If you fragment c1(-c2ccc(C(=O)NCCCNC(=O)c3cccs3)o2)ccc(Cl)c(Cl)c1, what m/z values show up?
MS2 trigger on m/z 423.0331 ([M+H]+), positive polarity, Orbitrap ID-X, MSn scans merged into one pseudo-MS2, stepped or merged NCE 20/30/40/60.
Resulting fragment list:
s, >30% at m/z 110.9898 / 182.9762 / 211.0537 / 238.9661 / 296.0240.
m, 5-30% at m/z 82.9949 / 113.0384 / 148.0073 / 168.0477 / 295.0401 / 423.0332.
w, <5% at m/z 110.0059 / 132.9605 / 140.0163 / 167.0637 / 237.9820 / 339.0296.
